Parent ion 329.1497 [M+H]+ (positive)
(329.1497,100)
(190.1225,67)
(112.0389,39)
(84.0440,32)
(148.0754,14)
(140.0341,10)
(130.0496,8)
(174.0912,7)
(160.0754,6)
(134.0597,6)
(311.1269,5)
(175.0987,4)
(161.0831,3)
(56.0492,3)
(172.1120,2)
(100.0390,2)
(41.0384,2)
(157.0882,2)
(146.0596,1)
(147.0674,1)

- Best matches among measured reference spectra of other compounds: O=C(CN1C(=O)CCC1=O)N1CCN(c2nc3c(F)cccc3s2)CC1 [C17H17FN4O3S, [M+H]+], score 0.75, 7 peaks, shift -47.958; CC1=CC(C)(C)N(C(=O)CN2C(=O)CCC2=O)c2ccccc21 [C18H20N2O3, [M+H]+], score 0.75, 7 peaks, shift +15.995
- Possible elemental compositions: C18H20N2O4 (+0.4 ppm), C15H24ClF3O2 (+2.2 ppm), C13H23F3N2O2S (-2.5 ppm), C14H27F2O2PS (-4.0 ppm), C15H27ClF2OS (-4.6 ppm); 25 CHNOPSFCl formulas within 5 ppm
- Based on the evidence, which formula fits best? C18H20N2O4
- For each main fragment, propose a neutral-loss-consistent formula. 190.1225 C12H16NO+; 148.0754 C9H10NO+; 140.0341 C6H6NO3+; 112.0389 C5H6NO2+; 84.0440 C4H6NO+
- Which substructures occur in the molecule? ester, imide, aniline nitrogen, benzene ring
- Putative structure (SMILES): CC1=CC(C)(C)Nc2ccc(OC(=O)CN3C(=O)CCC3=O)cc21
- Which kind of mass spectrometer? Orbitrap ID-X
- Collision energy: NCE 20/45/60 merged
